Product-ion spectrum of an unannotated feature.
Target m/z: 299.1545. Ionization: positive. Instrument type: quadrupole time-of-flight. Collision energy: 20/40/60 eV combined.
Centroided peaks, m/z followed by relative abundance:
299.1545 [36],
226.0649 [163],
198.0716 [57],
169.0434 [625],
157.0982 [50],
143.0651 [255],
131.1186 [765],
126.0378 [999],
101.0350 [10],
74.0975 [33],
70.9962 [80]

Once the [M+H]+ adduct is accounted for, M = 299.1545 - 1.0073 = 298.1472 Da.
The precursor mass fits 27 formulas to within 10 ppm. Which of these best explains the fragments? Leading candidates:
C13H22N4O2S +2.9 ppm, 97%
C10H20F2N4O4 +6.6 ppm, 54%
C8H20F2N8S -9.2 ppm, 65%
m/z 131.1186 fits C6H15N2O+ from C13H22N4O2S but has no sub-formula in C8H20F2N8S.
Consensus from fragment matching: C13H22N4O2S (+2.9 ppm error, RDBE 5).
Working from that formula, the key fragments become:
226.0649 C9H12N3O2S+, loss of C4H11N
198.0716 C8H12N3OS+, loss of C5H11NO
169.0434 C7H9N2OS+, loss of C6H14N2O
157.0982 C7H13N2O2+, loss of C6H10N2S
143.0651 C6H11N2S+, loss of C7H12N2O2
131.1186 C6H15N2O+, loss of C7H8N2OS
126.0378 C6H8NS+, loss of C7H15N3O2
74.0975 C4H12N+, loss of C9H11N3O2S
Here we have 2-({[(2-ethyl-1,3-thiazol-4-yl)methyl]carbamoyl}amino)-N-(2-methylpropyl)acetamide, C13H22N4O2S, whose SMILES is CCc1nc(CNC(=O)NCC(=O)NCC(C)C)cs1.
